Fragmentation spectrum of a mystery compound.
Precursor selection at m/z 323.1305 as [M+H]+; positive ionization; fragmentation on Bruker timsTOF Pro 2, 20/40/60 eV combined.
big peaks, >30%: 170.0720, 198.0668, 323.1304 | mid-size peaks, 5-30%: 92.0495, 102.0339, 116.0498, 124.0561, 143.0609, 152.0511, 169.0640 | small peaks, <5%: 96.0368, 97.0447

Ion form [M+H]+; neutral M computed as 323.1305 - 1.0073 = 322.1232.
Within 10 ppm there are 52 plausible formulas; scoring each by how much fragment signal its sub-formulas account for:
C18H15FN4O +0.7 ppm, 100%
C8H13F3N10O +2.0 ppm, 100%
C11H12F2N10 +5.5 ppm, 100%
C11H12F2N10 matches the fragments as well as C18H15FN4O; still, the formula is C18H15FN4O (+0.7 ppm, RDBE 13).
Proposed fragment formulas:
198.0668 C11H8N3O+, loss of C7H8FN
152.0511 C8H7FNO+, loss of C10H9N3
124.0561 C7H7FN+, loss of C11H9N3O
116.0498 C8H6N+, loss of C10H10FN3O
102.0339 C7H4N+, loss of C11H12FN3O
97.0447 C6H6F+, loss of C12H10N4O
96.0368 C6H5F+, loss of C12H11N4O
92.0495 C6H6N+, loss of C12H10FN3O
It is N-(4-fluorophenyl)-N-methyl-3-[(pyrazin-2-yl)amino]benzamide, C18H15FN4O; SMILES string CN(C(=O)c1cccc(Nc2cnccn2)c1)c1ccc(F)cc1.
